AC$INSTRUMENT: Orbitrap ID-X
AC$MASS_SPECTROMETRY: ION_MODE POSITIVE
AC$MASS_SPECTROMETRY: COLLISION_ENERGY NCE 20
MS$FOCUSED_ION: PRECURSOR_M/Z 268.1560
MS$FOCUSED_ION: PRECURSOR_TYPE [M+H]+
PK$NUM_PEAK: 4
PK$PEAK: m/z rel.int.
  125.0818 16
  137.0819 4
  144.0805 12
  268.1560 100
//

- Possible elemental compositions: C15H17N5 (+1.2 ppm), C12H26FNS2 (-1.3 ppm), C11H22FNO5 (+2.0 ppm), C12H18FN5O (-3.1 ppm), C7H21N7O2S (+3.7 ppm)
- What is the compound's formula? C15H17N5
- Major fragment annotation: 144.0805 C10H10N+, 137.0819 C6H9N4+, 125.0818 C5H9N4+
- Please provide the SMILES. Cc1cc(N)nc(NCCc2c[nH]c3ccccc23)n1
